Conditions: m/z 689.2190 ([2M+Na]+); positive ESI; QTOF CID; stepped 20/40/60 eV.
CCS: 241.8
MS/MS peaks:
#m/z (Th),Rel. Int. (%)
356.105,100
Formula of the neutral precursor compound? C16H19N3O3S.
